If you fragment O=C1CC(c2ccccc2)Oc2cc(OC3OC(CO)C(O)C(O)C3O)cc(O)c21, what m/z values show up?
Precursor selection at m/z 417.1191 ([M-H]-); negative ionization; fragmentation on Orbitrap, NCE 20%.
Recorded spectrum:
255.066 999
279.066 138
297.078 68
417.120 88
